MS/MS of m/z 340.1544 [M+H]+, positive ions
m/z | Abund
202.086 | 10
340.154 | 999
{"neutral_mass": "339.1471", "formula": "C20H21NO4", "precursor_ion": "C20H22NO4+", "class": "Benzylisoquinolines", "groups": "methoxy, benzene ring, pyridine", "smiles": "c12cc(OC)c(OC)cc1ccnc2Cc1ccc(OC)c(OC)c1", "name": "papaverine", "main_family": "Papaveraceae", "instrument": "Orbitrap ID-X", "collision_energy": "20% (normalized)"}
